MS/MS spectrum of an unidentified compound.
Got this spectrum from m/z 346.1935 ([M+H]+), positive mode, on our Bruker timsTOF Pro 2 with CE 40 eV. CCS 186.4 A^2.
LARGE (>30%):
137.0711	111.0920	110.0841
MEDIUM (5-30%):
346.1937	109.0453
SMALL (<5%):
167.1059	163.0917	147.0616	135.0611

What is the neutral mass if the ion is [M+H]+? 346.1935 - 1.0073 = 345.1862 Da.
Formula: C19H24FN3O2, +2.8 ppm, RDBE 9 (one of 39 candidates at 10 ppm).
Assign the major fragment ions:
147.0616 C10H8F+, loss of C9H17N3O2
137.0711 C7H9N2O+, loss of C12H16FNO
135.0611 C9H8F+, loss of C10H17N3O2
111.0920 C6H11N2+, loss of C13H14FNO2
110.0841 C6H10N2+, loss of C13H15FNO2
109.0453 C7H6F+, loss of C12H19N3O2; fluorobenzyl
The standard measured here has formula C19H24FN3O2 and structure c1cc(F)ccc1C1(CNC(=O)c2c(C)nn(C)c2C)CCOCC1.
